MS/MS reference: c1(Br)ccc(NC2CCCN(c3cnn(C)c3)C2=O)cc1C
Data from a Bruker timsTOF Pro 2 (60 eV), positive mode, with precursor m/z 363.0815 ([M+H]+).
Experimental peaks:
- S [>30%]: 108.0568 144.0818 150.1033
- M [5-30%]: 95.0618 106.0665 110.0723 148.0877 158.0972 168.9655 184.9836 195.9758 238.0234
CCS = 183.3
